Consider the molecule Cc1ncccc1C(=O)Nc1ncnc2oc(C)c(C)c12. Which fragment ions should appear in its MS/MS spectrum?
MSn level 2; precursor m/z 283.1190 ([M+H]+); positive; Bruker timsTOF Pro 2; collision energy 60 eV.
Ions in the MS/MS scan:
Minor (<5%): m/z 102.0346
Intermediate (5-30%): m/z 65.0390; 78.0341; 120.0454; 147.0566; 164.0827
Dominant (>30%): m/z 92.0502; 94.0660
